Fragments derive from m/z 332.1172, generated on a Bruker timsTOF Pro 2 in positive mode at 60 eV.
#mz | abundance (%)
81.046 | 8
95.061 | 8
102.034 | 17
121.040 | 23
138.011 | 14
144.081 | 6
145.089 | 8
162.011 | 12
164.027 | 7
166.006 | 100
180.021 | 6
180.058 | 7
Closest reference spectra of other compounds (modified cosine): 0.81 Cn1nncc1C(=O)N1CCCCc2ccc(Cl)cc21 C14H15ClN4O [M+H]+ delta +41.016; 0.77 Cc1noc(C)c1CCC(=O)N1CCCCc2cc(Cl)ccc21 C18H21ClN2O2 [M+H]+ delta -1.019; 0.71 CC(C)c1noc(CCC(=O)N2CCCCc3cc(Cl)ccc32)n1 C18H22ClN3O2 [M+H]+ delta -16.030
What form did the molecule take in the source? [M+H]+
Identify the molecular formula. C17H18ClN3O2
Peak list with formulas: 166.006 C8H5ClNO+; 121.040 C6H5N2O+; 102.034 C7H4N+
Compute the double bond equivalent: 10
Which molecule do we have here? 7-chloro-1-{5H,6H,8H-imidazo[2,1-c][1,4]oxazine-3-carbonyl}-2,3,4,5-tetrahydro-1H-1-benzazepine
Canonical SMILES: O=C(c1cnc2n1CCOC2)N1CCCCc2cc(Cl)ccc21
